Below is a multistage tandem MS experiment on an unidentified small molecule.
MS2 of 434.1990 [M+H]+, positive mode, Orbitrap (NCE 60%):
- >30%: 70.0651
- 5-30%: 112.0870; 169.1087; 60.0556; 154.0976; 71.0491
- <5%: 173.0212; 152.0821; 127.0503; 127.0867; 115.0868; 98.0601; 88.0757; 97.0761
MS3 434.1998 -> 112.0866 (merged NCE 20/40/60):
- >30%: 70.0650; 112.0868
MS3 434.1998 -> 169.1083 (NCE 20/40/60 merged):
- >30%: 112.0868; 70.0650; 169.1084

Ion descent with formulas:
C15H28N7O8+ -(C10H18N4O8)-> C5H10N3+
C15H28N7O8+ -(C8H15N3O7)-> C7H13N4O+
Formula: C15H27N7O8
Smiles: N(C(=O)C(CC(=O)O)NC(=O)CNC(=O)C(N)CCCN=C(N)N)C(CO)C(=O)O
Name: Arg-gly-asp-ser
